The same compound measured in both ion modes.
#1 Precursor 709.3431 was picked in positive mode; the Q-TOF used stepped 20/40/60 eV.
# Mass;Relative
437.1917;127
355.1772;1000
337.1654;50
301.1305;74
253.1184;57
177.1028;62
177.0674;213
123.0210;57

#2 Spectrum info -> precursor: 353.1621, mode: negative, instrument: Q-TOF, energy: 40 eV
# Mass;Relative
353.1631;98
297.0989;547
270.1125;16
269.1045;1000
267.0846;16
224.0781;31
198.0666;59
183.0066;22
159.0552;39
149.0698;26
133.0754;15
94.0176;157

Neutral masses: 354.1679 from 709.3431 as [2M+H]+, 354.1694 from 353.1621 as [M-H]-.
- Proposed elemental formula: C19H22N4O3
- Major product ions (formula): from the [2M+H]+ precursor, 355.1772 C19H23N4O3+; 337.1654 C19H21N4O2+; 301.1305 C15H17N4O3+; 177.1028 C10H13N2O+; 177.0674 C9H9N2O2+
- Proposed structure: O=C(Nc1cccc(N2CCOCC2)c1)c1cnc(OCC2CC2)cn1
- What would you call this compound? 5-(cyclopropylmethoxy)-N-[3-(morpholin-4-yl)phenyl]pyrazine-2-carboxamide
